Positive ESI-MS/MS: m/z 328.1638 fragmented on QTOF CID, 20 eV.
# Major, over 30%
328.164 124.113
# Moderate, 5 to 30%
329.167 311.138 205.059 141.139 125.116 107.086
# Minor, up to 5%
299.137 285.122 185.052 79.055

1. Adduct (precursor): [M+H]+
2. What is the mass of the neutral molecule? 327.1558
3. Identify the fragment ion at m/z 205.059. C8H8F3N2O+
4. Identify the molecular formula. C16H20F3N3O
5. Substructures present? amide; primary amine; pyridine; trifluoromethyl
6. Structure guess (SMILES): FC(F)(F)c1ccncc1CC(=O)NC1CCC2(CC1)CC2N
